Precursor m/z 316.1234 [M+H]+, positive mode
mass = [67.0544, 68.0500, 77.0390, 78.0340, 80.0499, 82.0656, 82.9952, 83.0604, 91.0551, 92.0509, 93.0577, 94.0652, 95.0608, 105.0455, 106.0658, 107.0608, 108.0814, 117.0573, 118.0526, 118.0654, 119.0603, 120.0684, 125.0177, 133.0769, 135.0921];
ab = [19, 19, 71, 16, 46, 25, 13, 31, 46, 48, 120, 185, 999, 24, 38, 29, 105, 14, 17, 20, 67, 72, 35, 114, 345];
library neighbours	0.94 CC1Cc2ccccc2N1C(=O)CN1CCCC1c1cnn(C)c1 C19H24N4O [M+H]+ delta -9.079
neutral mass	315.1154
formula	C15H17N5OS
smiles	Cn1cc(C2CCCN2Cc2nc(-c3ccsc3)no2)cn1
instrument	Bruker timsTOF Pro 2
collision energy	60 eV
ccs	175.2
